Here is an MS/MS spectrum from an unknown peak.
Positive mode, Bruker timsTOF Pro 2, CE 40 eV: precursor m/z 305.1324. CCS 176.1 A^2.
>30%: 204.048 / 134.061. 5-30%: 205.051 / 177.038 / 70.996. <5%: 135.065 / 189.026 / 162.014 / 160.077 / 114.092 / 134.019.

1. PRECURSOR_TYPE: [M+H]+
2. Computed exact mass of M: 304.1245
3. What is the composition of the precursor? C16H21N2O2S+
4. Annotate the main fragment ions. 204.048 C11H10NOS+
5. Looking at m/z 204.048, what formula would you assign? C11H10NOS+
6. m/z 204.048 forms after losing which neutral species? C5H11NO
7. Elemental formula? C16H20N2O2S
8. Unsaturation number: 8
9. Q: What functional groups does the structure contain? alcohol; methoxy; tertiary amine; benzene ring; piperidine; thiazole
10. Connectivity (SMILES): c1(OC)ccc(-c2nc(CN3CCC(O)CC3)cs2)cc1
